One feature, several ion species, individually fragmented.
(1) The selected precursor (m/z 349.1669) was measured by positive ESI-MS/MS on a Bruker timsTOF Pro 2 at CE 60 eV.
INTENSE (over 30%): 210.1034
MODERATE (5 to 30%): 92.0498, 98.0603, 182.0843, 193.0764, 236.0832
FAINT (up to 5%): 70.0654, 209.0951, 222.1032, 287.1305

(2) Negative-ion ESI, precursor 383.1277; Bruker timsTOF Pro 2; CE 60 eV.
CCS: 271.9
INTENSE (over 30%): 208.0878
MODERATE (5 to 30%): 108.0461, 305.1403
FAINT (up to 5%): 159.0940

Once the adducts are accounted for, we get 348.1596 from 349.1669 as [M+H]+, 348.1583 from 383.1277 as [M+Cl]-.
Composition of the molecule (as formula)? C20H20N4O2
Peak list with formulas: from the [M+H]+ precursor, 236.0832 C14H10N3O+; 210.1034 C13H12N3+; 193.0764 C13H9N2+; 98.0603 C5H8NO+; 92.0498 C6H6N+
Structure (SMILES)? CC(=O)N1CCC(C(=O)Nc2cccc(-c3nc4ccccc4[nH]3)c2)C1
